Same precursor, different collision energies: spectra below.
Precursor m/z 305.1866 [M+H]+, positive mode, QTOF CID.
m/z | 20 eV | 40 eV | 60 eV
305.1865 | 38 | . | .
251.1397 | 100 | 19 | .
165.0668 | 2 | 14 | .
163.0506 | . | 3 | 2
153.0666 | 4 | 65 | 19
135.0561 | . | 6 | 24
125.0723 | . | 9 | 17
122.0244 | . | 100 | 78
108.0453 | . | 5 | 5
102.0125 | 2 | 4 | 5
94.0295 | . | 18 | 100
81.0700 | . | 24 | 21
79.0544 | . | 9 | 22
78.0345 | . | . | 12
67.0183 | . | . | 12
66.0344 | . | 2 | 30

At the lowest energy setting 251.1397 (C13H19N2O3+) is the base peak; at the highest, 94.0295 (C5H4NO+) is.
fragments: 251.1397 C13H19N2O3+, 165.0668 C8H9N2O2+, 153.0666 C7H9N2O2+, 135.0561 C7H7N2O+, 125.0723 C6H9N2O+, 122.0244 C6H4NO2+, 94.0295 C5H4NO+, 81.0700 C6H9+
formula: C17H24N2O3
smiles: CN(CC1CCCCO1)C(=O)c1ccnc(OC2CCC2)c1
